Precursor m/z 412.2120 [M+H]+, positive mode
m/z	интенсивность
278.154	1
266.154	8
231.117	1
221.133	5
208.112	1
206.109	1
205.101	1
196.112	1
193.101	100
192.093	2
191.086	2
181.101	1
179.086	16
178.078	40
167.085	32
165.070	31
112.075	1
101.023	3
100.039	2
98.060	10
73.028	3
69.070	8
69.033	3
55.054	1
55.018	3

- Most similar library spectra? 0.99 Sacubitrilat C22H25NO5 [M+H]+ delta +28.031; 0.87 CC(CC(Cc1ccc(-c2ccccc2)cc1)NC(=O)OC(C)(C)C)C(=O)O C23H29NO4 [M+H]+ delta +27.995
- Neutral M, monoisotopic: 411.2046
- Based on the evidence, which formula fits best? C24H29NO5
- Which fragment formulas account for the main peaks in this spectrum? 266.154 C18H20NO+; 193.101 C15H13+; 179.086 C14H11+; 178.078 C14H10+; 167.085 C13H11+; 165.070 C13H9+; 98.060 C5H8NO+; 69.070 C5H9+
- Identify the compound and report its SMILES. c1ccccc1-c1ccc(CC(CC(C)C(=O)OCC)NC(=O)CCC(=O)O)cc1
- What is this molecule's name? Sacubitril
- Which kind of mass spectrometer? Orbitrap ID-X
- Energy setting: NCE 60%
